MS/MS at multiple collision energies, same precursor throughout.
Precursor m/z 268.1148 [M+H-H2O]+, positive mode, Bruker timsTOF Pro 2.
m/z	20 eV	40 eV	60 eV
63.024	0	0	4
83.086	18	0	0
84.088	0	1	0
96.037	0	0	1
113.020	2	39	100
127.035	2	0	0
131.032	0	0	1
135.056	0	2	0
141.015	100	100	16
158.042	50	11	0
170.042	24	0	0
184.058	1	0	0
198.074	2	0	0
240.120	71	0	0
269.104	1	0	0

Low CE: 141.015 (C7H3F2O+) most intense. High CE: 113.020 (C6H3F2+) most intense.
FRAGMENTS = 240.120 C13H16F2NO+, 170.042 C8H6F2NO+, 158.042 C7H6F2NO+, 141.015 C7H3F2O+, 113.020 C6H3F2+, 83.086 C6H11+
FORMULA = C14H17F2NO3
SMILES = C(=O)(NCC(CC)(CC)C(=O)O)c1cc(F)cc(F)c1
NAME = 2-{[(3,5-difluorophenyl)formamido]methyl}-2-ethylbutanoic acid
